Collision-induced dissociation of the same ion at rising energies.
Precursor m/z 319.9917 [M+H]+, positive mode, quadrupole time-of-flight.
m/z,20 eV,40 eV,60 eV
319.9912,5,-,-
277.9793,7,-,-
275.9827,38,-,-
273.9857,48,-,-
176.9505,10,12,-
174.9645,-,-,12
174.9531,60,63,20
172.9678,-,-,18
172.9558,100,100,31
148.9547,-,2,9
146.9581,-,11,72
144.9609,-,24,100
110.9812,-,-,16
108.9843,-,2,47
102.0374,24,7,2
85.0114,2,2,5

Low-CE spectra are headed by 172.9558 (C7H3Cl2O+); high-CE spectra are headed by 144.9609 (C6H3Cl2+).
{"formula": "C12H11Cl2NO3S", "smiles": "O=C(NC1(C(=O)O)CCSC1)c1cc(Cl)ccc1Cl"}
